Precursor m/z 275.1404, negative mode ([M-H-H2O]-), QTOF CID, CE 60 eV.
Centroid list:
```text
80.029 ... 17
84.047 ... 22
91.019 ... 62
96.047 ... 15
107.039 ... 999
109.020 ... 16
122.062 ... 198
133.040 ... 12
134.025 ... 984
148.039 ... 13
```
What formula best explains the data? C15H22N2O4. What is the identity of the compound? methyl 5-(1-{4-methyl-octahydropyrrolo[3,4-b][1,4]oxazin-6-yl}ethyl)furan-2-carboxylate. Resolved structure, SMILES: COC(=O)c1ccc(C(C)N2CC3OCCN(C)C3C2)o1.
